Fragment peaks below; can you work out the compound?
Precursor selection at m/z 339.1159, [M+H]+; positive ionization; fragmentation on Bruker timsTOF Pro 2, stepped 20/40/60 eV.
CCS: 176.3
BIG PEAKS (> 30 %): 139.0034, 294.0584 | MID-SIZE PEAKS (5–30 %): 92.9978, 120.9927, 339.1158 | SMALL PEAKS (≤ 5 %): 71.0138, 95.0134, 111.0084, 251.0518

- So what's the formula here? C16H16F2N2O4
- SMILES: CN(C)C(CNC(=O)c1cc(C(=O)O)co1)c1c(F)cccc1F
